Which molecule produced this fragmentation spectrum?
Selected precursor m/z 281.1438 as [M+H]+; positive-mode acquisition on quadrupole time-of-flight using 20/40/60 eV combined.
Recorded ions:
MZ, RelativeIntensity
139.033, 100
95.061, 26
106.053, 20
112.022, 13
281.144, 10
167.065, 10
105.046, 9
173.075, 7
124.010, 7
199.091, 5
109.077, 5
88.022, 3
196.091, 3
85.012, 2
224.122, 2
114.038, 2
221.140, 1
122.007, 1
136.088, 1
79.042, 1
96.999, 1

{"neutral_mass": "280.1358", "precursor_ion": "C13H21N4OS+", "formula": "C13H20N4OS", "smiles": "Cn1cc(C2CSCCN2CC(=O)NC2CC2)cn1"}
